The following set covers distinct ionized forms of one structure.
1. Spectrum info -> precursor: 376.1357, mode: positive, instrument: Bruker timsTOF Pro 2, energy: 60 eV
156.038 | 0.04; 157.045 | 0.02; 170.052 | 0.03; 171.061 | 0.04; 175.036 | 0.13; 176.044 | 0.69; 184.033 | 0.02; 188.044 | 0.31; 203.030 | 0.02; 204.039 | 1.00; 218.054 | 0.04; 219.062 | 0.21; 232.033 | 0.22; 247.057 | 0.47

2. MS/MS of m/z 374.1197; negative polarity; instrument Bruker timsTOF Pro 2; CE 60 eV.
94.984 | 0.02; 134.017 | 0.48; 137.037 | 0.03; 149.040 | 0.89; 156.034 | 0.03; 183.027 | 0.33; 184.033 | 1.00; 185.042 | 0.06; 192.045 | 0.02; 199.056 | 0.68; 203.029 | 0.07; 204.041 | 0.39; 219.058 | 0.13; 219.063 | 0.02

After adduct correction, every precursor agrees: 375.1284 from 376.1357 as [M+H]+, 375.1270 from 374.1197 as [M-H]-.
- Assigned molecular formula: C20H19F2NO4
- What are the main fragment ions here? from the [M-H]- precursor, 199.056 C13H8FO-, 184.033 C12H5FO-, 149.040 C9H6FO-, 134.017 C8H3FO-
- Tentative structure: COc1ccc(-c2ccc(C(=O)N3CCC(C(=O)O)CC3)c(F)c2)c(F)c1
- Compound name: 1-{2',3-difluoro-4'-methoxy-[1,1'-biphenyl]-4-carbonyl}piperidine-4-carboxylic acid
